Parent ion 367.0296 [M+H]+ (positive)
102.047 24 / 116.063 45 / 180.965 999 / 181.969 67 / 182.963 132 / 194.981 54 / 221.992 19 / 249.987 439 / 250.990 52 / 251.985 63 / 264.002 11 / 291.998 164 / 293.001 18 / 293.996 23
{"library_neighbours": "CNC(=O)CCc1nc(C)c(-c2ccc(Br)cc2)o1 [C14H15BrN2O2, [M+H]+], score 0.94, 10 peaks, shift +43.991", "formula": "C15H15BrN2O4", "precursor_ion": "C15H16BrN2O4+", "neutral_losses": "C2H5NO2 (glycine) to 291.998", "smiles": "Cc1nc(CCC(=O)NCC(=O)O)oc1-c1ccc(Br)cc1", "instrument": "Bruker timsTOF Pro 2", "collision_energy": "40 eV", "ccs": "182.5"}
